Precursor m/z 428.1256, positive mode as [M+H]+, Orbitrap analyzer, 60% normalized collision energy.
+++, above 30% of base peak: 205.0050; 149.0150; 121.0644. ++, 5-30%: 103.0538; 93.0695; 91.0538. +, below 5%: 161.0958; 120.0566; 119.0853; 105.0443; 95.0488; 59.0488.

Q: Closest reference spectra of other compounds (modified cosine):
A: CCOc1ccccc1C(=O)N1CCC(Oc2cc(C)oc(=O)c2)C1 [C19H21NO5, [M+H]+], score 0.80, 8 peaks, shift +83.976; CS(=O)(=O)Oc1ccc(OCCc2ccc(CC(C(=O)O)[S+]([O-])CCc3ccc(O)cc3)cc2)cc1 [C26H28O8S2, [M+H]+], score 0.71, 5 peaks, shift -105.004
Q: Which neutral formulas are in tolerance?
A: C12H20F3N9OS2 (-0.3 ppm), C11H22ClF4N7O2S (+0.7 ppm), C23H22ClNO5 (-0.8 ppm), C25H21N3S2 (+1.5 ppm); 110 CHNOPSFCl formulas within 5 ppm
Q: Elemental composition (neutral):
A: C23H22ClNO5
Q: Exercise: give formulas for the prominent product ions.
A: 205.0050 C11H6ClO2+; 149.0150 C9H6Cl+; 121.0644 C8H9O+
Q: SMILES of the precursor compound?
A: CC(C)(Oc1ccc(CCNC(=O)c2ccc(-c3ccc(Cl)cc3)o2)cc1)C(=O)O
Q: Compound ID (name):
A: 2-[4-(2-{[5-(4-chlorophenyl)-2-furoyl]amino}ethyl)phenoxy]-2-methylpropanoic acid
